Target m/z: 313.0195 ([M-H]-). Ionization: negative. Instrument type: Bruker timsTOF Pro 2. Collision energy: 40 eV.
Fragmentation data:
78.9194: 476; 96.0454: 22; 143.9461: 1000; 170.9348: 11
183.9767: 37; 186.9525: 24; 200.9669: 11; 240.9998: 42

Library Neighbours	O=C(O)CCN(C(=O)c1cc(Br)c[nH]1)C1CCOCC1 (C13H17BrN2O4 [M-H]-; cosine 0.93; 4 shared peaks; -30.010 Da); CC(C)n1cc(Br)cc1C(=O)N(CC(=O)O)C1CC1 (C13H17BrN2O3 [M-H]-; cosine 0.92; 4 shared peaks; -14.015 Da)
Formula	C12H15BrN2O3
Precursor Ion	C12H14BrN2O3-
Fragments	240.9998 C9H10BrN2O-; 143.9461 C4H3BrN-; 78.9194 Br-
Smiles	O=C(O)CN(CC=C)C(=O)c1cc(Br)cn1CC
